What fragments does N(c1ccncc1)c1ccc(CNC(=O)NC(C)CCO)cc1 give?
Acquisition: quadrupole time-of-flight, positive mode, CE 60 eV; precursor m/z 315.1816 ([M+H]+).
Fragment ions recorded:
strong (>30%): 184.0998
medium (5-30%): 79.0421 106.0652 170.0840 183.0920 226.0980
weak (<5%): 182.0841 200.1186
